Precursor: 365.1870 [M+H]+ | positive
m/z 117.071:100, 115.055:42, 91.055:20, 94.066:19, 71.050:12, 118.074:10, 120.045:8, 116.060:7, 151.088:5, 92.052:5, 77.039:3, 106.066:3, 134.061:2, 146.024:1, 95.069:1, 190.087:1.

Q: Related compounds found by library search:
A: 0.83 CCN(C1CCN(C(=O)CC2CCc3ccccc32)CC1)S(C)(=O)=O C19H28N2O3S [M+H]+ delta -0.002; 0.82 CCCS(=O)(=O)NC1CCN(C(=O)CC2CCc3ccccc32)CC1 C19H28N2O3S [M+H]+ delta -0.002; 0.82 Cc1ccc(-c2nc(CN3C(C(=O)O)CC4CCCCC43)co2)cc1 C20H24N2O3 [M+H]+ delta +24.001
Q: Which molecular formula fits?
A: C22H24N2O3
Q: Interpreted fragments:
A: 151.088 C8H11N2O+, 120.045 C7H6NO+, 117.071 C9H9+, 115.055 C9H7+, 94.066 C6H8N+, 92.052 C6H6N+, 91.055 C7H7+, 71.050 C4H7O+
Q: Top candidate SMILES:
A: CN(C(=O)c1cccc(NC(=O)C2CCCO2)c1)C1CCc2ccccc21
Q: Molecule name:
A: N-{3-[(2,3-dihydro-1H-inden-1-yl)(methyl)carbamoyl]phenyl}oxolane-2-carboxamide
Q: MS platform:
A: Bruker timsTOF Pro 2
Q: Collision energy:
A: 60 eV
Q: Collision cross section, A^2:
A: 194.4
